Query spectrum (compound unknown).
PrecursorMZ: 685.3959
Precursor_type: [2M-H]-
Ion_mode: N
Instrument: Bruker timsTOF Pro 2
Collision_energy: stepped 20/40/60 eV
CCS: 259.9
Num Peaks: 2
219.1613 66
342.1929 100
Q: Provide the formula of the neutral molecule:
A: C18H25N5O2
Q: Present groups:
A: amide, pyrrolidine
Q: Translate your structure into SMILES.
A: Cc1cc(CC(=O)N2CC(c3nc(C(C)C)n[nH]3)C(C3CC3)C2)no1
